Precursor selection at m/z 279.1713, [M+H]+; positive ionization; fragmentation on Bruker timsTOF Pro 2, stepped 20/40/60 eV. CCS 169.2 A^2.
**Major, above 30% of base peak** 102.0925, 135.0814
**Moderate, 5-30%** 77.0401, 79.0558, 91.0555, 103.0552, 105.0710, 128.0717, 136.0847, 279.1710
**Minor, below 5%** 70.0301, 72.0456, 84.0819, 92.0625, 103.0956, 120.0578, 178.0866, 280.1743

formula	C15H22N2O3
smiles	COc1cc(C)cc(CNC(=O)N2CCOCC2C)c1
